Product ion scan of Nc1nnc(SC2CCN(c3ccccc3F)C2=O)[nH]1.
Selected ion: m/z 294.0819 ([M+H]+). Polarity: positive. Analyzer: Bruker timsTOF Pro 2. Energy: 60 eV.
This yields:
mass/charge	RA	Ion
178.067	36	C10H9FNO+
150.072	14	C9H9FN+
148.055	4	C9H7FN+
137.028	11
135.048	11	C8H6FN+
130.065	7	C9H8N+
124.056	100	C7H7FN+
122.040	42	C7H5FN+
117.023	6	C2H5N4S+
111.049	10	C6H6FN+
109.046	7	C7H6F+
109.032	7	C6H4FN+
104.050	4	C7H6N+
103.055	5
97.045	4	C6H6F+
96.038	6	C6H5F+
95.030	18	C6H4F+
85.051	16	C2H5N4+
77.039	61	C6H5+
75.024	4
